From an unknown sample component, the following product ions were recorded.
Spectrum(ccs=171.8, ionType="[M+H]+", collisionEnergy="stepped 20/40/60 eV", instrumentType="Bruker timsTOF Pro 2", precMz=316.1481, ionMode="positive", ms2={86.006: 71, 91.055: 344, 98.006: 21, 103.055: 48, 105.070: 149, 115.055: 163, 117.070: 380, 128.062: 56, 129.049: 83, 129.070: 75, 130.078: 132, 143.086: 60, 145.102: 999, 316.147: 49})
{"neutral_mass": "315.1405", "precursor_ion": "C17H22N3OS+", "fragments": "145.102 C11H13+; 117.070 C9H9+; 115.055 C9H7+; 105.070 C8H9+; 91.055 C7H7+", "diagnostic_ions": "91.055 = benzyl/tropylium", "formula": "C17H21N3OS", "rdbe": "9", "groups": "urea; benzene ring; thiazole", "smiles": "CC1CC1C(NC(=O)N(C)Cc1nccs1)c1ccccc1"}
